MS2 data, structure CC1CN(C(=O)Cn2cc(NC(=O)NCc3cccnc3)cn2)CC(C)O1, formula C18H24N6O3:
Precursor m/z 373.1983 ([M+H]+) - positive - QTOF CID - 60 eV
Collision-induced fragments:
135.0558 100
92.0495 94
122.0350 80
93.0567 49
96.0558 26
98.0970 26
128.1073 24
69.0447 23
109.0761 17
80.0495 15
95.0237 11
213.0770 8
110.0968 7
70.0651 7
150.0669 7
65.0381 6
67.0289 6
79.0292 4
201.0781 4
94.0399 4
Ion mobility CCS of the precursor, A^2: 190.2
